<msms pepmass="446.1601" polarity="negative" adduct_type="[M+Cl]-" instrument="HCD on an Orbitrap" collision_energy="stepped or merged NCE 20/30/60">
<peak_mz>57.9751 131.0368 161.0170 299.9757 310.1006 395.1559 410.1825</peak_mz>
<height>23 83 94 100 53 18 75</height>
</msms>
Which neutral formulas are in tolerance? C21H25N5O4 (+0.1 ppm), C22H21N9 (-3.1 ppm), C16H34ClN5OS2 (+3.3 ppm); 46 CHNOPSFCl formulas within 5 ppm. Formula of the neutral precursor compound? C21H25N5O4. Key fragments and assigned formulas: 410.1825 C21H24N5O4-. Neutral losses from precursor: ClH (hydrogen chloride) to 410.1825. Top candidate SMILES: COc1ccc2cc(C(=O)NC3CCN(c4cn(C)c(=O)n(C)c4=O)CC3)[nH]c2c1.
